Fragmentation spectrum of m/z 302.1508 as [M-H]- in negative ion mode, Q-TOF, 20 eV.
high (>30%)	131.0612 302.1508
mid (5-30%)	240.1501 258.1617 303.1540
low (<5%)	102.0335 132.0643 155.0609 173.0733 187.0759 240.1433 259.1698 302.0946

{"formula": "C16H21N3O3", "neutral_losses": "CO2 (carbon dioxide) to 258.1617", "smiles": "Cn1nc(C(=O)N(CC(=O)O)CC(C)(C)C)c2ccccc21"}
